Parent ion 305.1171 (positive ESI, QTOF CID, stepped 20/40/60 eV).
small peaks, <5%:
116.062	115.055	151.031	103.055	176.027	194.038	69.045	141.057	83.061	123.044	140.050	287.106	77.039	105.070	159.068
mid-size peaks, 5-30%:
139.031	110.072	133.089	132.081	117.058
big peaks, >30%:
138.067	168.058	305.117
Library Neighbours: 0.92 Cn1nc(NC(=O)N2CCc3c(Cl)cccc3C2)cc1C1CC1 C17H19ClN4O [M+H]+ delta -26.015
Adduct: [M+H]+
Neutral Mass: 304.1091
Candidate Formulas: C20H16O3 (-0.4 ppm), C15H17ClN4O (+2.4 ppm), C10H22F2N2O2S2 (+2.5 ppm), C9H18F2N2O7 (+5.3 ppm); 52 CHNOPSFCl formulas within 10 ppm
Formula: C15H17ClN4O
Fragments: 168.058 C9H11ClN+, 139.031 C8H8Cl+, 138.067 C6H8N3O+
Groups: urea, benzene ring, pyrazole, aryl chloride
Smiles: Cc1cc(NC(=O)N2CCc3ccc(Cl)cc3C2)nn1C
